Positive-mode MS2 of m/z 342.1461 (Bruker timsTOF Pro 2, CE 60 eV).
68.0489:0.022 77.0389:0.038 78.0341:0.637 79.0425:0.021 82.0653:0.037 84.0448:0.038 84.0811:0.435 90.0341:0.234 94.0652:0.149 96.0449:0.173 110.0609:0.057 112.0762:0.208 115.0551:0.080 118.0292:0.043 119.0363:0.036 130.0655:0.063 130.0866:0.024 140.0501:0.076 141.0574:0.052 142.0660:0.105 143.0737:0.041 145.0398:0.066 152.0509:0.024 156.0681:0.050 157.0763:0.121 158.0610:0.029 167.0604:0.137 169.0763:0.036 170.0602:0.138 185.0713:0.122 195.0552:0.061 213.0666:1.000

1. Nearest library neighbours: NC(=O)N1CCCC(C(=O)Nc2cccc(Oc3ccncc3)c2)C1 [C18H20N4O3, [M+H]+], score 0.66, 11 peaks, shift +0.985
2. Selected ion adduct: [M+H]+
3. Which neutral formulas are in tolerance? C11H25ClN5O3P (+1.4 ppm), C18H19N3O4 (+3.7 ppm), C12H28N3O2PS2 (+8.1 ppm); 53 CHNOPSFCl formulas within 10 ppm
4. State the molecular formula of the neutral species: C18H19N3O4
5. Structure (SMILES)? O=C(O)C1CCN(C(=O)Nc2cccc(Oc3ccccn3)c2)CC1
